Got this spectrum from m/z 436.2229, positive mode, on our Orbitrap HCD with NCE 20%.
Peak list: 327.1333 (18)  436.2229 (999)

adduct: [M+H]+
neutral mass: 435.2158
formula: C25H29N3O4
name: 6,7-DIMETHOXY-N-(4-METHOXYPHENYL)-2-(3-METHYLPIPERIDINE-1-CARBONYL)QUINOLIN-4-AMINE
smiles: c1(C(=O)N2CCCC(C)C2)cc(Nc2ccc(OC)cc2)c2cc(OC)c(OC)cc2n1
